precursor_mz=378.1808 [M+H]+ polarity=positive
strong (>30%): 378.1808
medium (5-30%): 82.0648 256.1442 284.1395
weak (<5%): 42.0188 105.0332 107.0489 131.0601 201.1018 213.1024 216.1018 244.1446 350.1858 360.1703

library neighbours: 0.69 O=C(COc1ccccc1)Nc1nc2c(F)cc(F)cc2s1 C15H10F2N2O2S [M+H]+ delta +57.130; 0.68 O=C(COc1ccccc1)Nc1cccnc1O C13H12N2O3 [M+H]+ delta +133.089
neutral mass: 377.1739
formula: C22H23N3O3
fragments: 284.1395 C16H18N3O2+, 256.1442 C15H18N3O+, 82.0648 C5H8N+
name: 2-PHENOXY-1-{4-[(5-PHENYL-1,3,4-OXADIAZOL-2-YL)METHYL]PIPERIDIN-1-YL}ETHAN-1-ONE
smiles: O=C(COc1ccccc1)N1CCC(Cc2nnc(-c3ccccc3)o2)CC1
instrument: Orbitrap ID-X
collision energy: 20% (normalized)
